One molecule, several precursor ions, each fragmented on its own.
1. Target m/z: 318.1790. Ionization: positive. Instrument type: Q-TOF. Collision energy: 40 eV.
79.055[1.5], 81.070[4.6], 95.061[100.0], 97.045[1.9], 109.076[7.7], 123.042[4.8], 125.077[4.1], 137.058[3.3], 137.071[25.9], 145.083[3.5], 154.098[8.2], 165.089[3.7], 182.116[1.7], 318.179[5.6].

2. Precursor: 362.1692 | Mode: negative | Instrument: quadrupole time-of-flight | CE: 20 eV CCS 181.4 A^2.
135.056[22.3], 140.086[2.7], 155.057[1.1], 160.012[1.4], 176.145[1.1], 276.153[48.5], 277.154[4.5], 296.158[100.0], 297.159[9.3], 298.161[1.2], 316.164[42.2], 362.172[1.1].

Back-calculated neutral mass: 317.1717 from 318.1790 as [M+H]+, 317.1710 from 362.1692 as [M+HCOO]-.
Formula: C15H22F3N3O
Fragments: from the [M+H]+ precursor, 154.098 C7H12N3O+, 137.071 C7H9N2O+, 123.042 C5H6F3+, 109.076 C6H9N2+, 95.061 C5H7N2+
Smiles: Cn1nccc1CCC(=O)NC1CCCCC1CC(F)(F)F
Name: 3-(1-methyl-1H-pyrazol-5-yl)-N-[(1S,2S)-2-(2,2,2-trifluoroethyl)cyclohexyl]propanamide
